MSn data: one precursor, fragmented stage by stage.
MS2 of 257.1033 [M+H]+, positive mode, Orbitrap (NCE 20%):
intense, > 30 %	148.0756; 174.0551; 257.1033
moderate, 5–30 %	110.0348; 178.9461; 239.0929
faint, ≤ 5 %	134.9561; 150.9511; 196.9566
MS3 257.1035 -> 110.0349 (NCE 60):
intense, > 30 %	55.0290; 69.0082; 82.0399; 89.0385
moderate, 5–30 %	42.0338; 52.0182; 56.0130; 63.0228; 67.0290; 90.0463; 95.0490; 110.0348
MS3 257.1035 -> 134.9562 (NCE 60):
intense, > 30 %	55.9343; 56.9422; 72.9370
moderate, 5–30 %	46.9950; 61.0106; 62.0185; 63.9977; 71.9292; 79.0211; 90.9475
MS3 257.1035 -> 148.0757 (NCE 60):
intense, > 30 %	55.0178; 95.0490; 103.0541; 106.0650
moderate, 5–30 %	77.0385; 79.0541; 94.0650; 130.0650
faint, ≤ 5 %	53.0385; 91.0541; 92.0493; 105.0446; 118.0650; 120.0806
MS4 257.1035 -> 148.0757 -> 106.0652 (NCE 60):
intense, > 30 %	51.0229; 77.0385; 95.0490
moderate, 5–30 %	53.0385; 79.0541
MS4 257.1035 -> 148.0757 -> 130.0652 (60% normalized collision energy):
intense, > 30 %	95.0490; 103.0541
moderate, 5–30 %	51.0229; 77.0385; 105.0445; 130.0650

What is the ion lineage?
C13H13N4O2+ -(C9H9NO)-> C4H4N3O+
C13H13N4O2+ -(C4H3N3O)-> C9H10NO+ -(C2H2O)-> C7H8N+
C13H13N4O2+ -(C4H3N3O)-> C9H10NO+ -(H2O)-> C9H8N+
formula: C13H12N4O2
smiles: O=C1CCc2cc(C(=O)Nc3ccn[nH]3)ccc2N1
